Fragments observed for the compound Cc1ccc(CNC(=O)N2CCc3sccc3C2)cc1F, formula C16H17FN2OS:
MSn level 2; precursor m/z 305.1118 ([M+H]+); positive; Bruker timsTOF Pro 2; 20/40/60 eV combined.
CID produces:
MAJOR, > 30 %: 111.027 [C6H7S+]	123.061 [C8H8F+]	140.054. MODERATE, 5–30 %: 77.039 [C6H5+]	103.054 [C8H7+]	113.023	166.033 [C8H8NOS+]	305.112 [C16H18FN2OS+].
